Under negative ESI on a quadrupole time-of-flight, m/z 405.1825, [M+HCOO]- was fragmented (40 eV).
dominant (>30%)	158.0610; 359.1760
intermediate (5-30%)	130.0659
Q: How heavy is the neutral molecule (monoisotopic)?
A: 360.1838
Q: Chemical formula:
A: C23H24N2O2
Q: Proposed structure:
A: Cc1cccc(C2(NC(=O)c3cn(C)c(=O)c4ccccc34)CCCC2)c1
